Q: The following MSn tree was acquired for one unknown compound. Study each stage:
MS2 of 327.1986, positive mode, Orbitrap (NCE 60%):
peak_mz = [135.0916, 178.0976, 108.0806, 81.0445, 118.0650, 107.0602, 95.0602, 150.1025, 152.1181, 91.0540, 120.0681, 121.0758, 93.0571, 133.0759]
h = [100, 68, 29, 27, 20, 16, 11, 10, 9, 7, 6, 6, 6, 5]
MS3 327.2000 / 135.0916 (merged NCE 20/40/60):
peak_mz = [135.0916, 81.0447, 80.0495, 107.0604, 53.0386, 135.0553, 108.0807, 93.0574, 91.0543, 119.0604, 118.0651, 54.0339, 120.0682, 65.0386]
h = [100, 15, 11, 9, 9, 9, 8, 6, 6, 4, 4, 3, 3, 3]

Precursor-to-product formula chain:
C16H25F2N4O+, minus C8H14F2N2O gives C8H11N2+
Which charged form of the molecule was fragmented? [M+H]+
Assigned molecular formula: C16H24F2N4O
Identify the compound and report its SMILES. O=C(NCC1CCCCC1(F)F)N1CCC(c2cnc[nH]2)CC1
